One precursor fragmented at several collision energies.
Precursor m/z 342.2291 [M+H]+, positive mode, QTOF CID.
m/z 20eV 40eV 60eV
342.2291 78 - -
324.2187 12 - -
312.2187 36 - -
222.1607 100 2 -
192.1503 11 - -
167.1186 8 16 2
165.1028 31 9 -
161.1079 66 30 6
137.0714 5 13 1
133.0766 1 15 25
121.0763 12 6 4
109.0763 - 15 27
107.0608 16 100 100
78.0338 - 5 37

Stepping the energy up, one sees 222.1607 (C12H20N3O+) lose its lead to 107.0608 (C6H7N2+).
{"fragments": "324.2187 C19H26N5+; 312.2187 C18H26N5+; 222.1607 C12H20N3O+; 192.1503 C11H18N3+; 167.1186 C9H15N2O+; 165.1028 C9H13N2O+; 161.1079 C10H13N2+; 137.0714 C7H9N2O+", "formula": "C19H27N5O", "smiles": "Cc1nn(C)cc1C1OCCC1NC1CCN(c2ccccn2)CC1"}
